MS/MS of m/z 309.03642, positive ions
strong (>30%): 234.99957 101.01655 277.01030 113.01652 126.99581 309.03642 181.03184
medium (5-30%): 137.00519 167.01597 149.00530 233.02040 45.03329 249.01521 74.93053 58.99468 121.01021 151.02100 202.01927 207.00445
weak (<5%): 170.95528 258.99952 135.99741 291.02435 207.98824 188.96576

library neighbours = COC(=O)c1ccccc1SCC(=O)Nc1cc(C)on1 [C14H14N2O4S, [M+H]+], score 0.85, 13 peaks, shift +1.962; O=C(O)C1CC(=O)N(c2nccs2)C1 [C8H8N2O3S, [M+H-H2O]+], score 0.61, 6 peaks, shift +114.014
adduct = [M+H]+
neutral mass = 308.0289
candidate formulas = C13H12N2O3S2 (+0.7 ppm), C8H15F2O6PS (-1.2 ppm), C10H13FN2O4S2 (-3.0 ppm), C10H10F6O2S (-4.6 ppm); 45 CHNOPSFCl formulas within 5 ppm
formula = C13H12N2O3S2
precursor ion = C13H13N2O3S2+
fragments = 277.01030 C12H9N2O2S2+; 113.01652 C4H5N2S+; 101.01655 C3H5N2S+
groups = ester, amide, methoxy, thioether, benzene ring, thiazole
smiles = COC(=O)c1ccccc1SCC(=O)Nc1nccs1
name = methyl 2-{[2-oxo-2-(1,3-thiazol-2-ylamino)ethyl]sulfanyl}benzoate
instrument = Orbitrap ID-X
collision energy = stepped or merged NCE 20/30/60
